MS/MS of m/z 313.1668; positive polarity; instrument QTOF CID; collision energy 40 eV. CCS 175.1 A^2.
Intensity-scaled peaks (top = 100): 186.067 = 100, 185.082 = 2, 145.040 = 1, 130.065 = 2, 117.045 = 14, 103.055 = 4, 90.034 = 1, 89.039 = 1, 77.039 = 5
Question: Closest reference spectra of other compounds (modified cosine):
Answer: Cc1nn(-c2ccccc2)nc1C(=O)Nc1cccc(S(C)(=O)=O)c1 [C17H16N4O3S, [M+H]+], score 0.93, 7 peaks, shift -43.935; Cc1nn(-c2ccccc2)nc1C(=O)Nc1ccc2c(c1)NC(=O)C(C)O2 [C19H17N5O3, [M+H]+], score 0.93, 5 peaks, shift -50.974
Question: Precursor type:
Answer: [M+H]+
Question: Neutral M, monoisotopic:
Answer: 312.1586
Question: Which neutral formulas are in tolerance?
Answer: C14H21FN4O3 (-0.8 ppm), C17H20N4O2 (+2.9 ppm), C9H24N6O4S (+5.0 ppm); 31 CHNOPSFCl formulas within 10 ppm
Question: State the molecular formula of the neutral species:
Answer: C17H20N4O2
Question: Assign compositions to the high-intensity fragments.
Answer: 186.067 C10H8N3O+; 77.039 C6H5+
Question: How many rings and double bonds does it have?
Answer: 10
Question: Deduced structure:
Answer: Cc1nn(-c2ccccc2)nc1C(=O)N1CCOC2CCCC21
Question: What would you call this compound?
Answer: 4-methyl-5-{octahydrocyclopenta[b][1,4]oxazine-4-carbonyl}-2-phenyl-2H-1,2,3-triazole
